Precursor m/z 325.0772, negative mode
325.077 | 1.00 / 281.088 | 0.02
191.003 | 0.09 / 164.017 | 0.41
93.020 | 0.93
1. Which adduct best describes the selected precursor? [M-H]-
2. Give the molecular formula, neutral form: C16H14N4O2S
3. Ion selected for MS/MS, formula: C16H13N4O2S-
4. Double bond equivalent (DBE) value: 12
5. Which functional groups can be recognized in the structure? ester; benzene ring; thiazole
6. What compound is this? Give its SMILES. c1cccc(C=CCOC(=O)Cc2csc(-c3nnc[nH]3)n2)c1
7. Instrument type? Bruker timsTOF Pro 2
8. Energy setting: stepped 20/40/60 eV
9. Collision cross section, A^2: 174.7
